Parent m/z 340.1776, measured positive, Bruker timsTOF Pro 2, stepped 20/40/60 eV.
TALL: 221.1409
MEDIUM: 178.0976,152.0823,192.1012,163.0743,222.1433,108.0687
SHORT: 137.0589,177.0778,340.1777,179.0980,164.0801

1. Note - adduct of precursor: [M+H]+
2. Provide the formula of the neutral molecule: C18H21N5O2
3. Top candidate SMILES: COc1cncc(N2CCN(C(C)c3nc4ccccc4o3)CC2)n1
